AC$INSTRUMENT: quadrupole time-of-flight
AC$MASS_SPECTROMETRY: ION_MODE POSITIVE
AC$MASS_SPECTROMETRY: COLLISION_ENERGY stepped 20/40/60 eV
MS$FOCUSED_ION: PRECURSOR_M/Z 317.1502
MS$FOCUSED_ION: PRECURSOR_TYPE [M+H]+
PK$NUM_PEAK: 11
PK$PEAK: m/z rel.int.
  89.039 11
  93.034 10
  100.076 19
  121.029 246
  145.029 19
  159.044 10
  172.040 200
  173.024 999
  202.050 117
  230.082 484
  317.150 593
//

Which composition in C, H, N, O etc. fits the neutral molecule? C17H20N2O4. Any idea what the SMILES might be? C(CCN1CCOCC1)NC(=O)c1coc2ccccc2c1=O.
